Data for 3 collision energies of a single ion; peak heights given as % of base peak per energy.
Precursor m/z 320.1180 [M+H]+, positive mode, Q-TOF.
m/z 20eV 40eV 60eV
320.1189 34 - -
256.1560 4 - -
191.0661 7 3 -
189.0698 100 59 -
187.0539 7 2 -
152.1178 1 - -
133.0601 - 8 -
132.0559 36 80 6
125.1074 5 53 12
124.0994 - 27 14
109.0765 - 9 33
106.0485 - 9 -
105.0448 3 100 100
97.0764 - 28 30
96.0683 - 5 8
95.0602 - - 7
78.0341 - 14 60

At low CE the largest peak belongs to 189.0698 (C7H13N2O2S+); by high CE, 105.0448 (C6H5N2+) is largest.
Which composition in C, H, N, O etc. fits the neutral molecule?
C14H17N5O2S
Compound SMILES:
CCn1nc(C)c(S(=O)(=O)Nc2cnn3ccccc23)c1C
